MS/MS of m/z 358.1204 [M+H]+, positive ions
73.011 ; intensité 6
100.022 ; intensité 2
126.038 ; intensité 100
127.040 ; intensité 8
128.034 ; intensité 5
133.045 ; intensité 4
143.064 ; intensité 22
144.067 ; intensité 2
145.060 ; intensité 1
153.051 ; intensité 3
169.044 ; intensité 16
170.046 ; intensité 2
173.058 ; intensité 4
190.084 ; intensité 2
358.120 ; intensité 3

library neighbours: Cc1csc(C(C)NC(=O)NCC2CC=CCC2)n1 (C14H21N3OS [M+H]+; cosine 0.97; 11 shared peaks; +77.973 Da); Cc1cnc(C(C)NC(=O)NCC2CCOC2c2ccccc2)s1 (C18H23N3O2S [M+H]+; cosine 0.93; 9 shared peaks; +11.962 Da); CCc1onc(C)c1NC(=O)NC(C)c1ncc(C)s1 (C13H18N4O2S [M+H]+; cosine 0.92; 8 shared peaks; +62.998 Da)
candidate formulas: C16H18F3N3OS (+2.4 ppm), C11H13F2N9O3 (+6.1 ppm), C26H15NO (-6.3 ppm); 89 CHNOPSFCl formulas within 10 ppm
formula: C16H18F3N3OS
fragments: 173.058 C9H8F3+; 169.044 C7H9N2OS+; 143.064 C6H11N2S+; 133.045 C9H6F+; 126.038 C6H8NS+
groups: urea, benzene ring, thiazole, trifluoromethyl
smiles: Cc1csc(C(C)NC(=O)NCc2ccccc2CC(F)(F)F)n1
instrument: Bruker timsTOF Pro 2
collision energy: stepped 20/40/60 eV
ccs: 175.1
